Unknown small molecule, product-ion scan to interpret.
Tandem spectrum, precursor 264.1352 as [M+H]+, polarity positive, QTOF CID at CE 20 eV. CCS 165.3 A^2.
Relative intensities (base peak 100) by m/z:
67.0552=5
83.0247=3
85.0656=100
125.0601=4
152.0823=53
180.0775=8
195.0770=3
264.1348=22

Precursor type [M+H]+; M(neutral) = 264.1352 - 1.0073 = 263.1279 Da.
Searched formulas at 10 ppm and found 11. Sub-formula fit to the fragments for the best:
C10H18FN3O4 -0.8 ppm, 70%
C11H22NO4P -2.7 ppm, 100%
C12H22ClNO3 -3.4 ppm, 96%
C13H17N3O3 +3.5 ppm, 100%
C7H18N7O2P +7.5 ppm, 100%
Coverage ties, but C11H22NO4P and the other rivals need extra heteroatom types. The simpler C13H17N3O3 is right (+3.5 ppm; RDBE 7).
The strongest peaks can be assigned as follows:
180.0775 C8H10N3O2+, loss of C5H8O
152.0823 C7H10N3O+, loss of C6H8O2
85.0656 C5H9O+, loss of C8H9N3O2
67.0552 C5H7+, loss of C8H11N3O3
Fragments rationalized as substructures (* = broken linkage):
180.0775 *c1nc(-c2coc(CCC)n2)no1
85.0656 *C1CCCCO1
Verdict: CCCc1nc(-c2noc(C3CCCCO3)n2)co1 (formula C13H17N3O3).
